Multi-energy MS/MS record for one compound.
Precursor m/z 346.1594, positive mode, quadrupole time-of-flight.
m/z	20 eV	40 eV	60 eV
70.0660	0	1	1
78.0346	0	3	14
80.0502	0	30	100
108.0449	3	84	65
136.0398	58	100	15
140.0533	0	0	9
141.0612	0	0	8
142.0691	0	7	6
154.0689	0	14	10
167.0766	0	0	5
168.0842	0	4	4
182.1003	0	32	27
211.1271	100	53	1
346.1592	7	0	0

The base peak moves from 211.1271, C11H19N2S+, at the lowest energy to 80.0502, C5H6N+, at the highest.
How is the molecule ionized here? [M+H]+
Peak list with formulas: 211.1271 C11H19N2S+; 182.1003 C10H16NS+; 154.0689 C8H12NS+; 136.0398 C7H6NO2+; 108.0449 C6H6NO+; 80.0502 C5H6N+; 78.0346 C5H4N+
Formula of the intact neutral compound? C18H23N3O2S
Propose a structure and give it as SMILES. CC(C)c1csc(C2CCCN(C(=O)Cn3ccccc3=O)C2)n1
